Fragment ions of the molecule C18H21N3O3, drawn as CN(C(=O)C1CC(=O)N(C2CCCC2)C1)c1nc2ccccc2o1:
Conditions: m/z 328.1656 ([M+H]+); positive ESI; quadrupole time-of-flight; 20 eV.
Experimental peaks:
328.1659 1.00 [C18H22N3O3+]
260.1032 0.35 [C13H14N3O3+]
231.0770 0.29 [C12H11N2O3+]
203.0820 0.15 [C11H11N2O2+]
193.1341 0.06 [C11H17N2O+]
180.1025 0.10 [C10H14NO2+]
149.0715 0.78 [C8H9N2O+]
112.0401 0.04 [C5H6NO2+]
98.0974 0.14 [C6H12N+]
